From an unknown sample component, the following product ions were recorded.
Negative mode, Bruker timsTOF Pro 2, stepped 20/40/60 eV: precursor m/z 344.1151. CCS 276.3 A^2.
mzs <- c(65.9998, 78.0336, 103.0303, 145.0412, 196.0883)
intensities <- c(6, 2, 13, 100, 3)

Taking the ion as [M-H]-, the neutral mass is 344.1151 + 1.0073 = 345.1224 Da.
62 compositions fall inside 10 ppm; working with C19H15N5O2 (-0.6 ppm; RDBE 15).
Fragment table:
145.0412 C8H5N2O-, loss of C11H9N3O
65.9998 C3NO-, loss of C16H14N4O
Confirmed: O=C(Nc1ccc(Cn2cccn2)cc1)c1cc(-c2ccncc2)on1 (C19H15N5O2).
